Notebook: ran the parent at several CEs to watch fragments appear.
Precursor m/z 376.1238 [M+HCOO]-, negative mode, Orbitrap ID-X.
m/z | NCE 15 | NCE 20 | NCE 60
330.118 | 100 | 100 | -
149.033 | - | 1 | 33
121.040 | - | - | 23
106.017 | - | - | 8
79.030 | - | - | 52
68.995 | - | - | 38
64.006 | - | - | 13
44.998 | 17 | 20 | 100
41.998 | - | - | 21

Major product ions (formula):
330.118 C13H15F3N5O2-, 149.033 C5H4F3N2-, 121.040 C6H5N2O-, 79.030 C4H3N2-, 68.995 CF3-, 64.006 C3N2-, 41.998 CNO-
From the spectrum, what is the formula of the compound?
C13H16F3N5O2
Propose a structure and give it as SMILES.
COC(C(=O)NCc1cc(C(F)(F)F)nn1C)c1cnn(C)c1
